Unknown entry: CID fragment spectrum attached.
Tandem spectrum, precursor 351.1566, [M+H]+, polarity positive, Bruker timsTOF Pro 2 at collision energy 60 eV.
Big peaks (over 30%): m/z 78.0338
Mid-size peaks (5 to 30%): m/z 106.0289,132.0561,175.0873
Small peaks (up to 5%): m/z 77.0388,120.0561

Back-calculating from [M+H]+, 351.1566 - 1.0073 yields a neutral mass of 350.1493 Da.
72 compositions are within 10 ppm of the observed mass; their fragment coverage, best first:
C18H18N6O2 +0.6 ppm, 100%
C18H26N2OS2 +1.9 ppm, 100%
C13H21F3N6S -2.1 ppm, 100%
C13H19ClN10 +3.0 ppm, 100%
C17H22N2O6 +4.4 ppm, 100%
Fragments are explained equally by C18H18N6O2 and C13H19ClN10; identified formula C18H18N6O2 (+0.6 ppm, RDBE 13).
Fragment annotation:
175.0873 C10H11N2O+, loss of C8H8N4O
132.0561 C7H6N3+, loss of C11H13N3O2
106.0289 C6H4NO+, loss of C12H15N5O
78.0338 C5H4N+, loss of C13H15N5O2
Bond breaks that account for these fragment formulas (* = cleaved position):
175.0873 *C1CCCN1C(=O)c1ccccn1
132.0561 *Cc1nnc2ccccn12
106.0289 *C(=O)c1ccccn1
78.0338 *c1ccccn1
Compound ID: (2S)-1-(pyridine-2-carbonyl)-N-({[1,2,4]triazolo[4,3-a]pyridin-3-yl}methyl)pyrrolidine-2-carboxamide; molecular formula C18H18N6O2; SMILES O=C(NCc1nnc2ccccn12)C1CCCN1C(=O)c1ccccn1
